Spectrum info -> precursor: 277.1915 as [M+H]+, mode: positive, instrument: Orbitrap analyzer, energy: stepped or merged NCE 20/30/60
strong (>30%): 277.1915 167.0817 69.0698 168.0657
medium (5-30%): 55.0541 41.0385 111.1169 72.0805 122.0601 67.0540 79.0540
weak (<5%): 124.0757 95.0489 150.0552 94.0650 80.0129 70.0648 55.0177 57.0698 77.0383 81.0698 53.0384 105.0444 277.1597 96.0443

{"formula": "C16H24N2O2", "rdbe": "6", "groups": "amide", "smiles": "C(NC(=O)c1noc2c1CCCC2)C1CCCCC1C"}
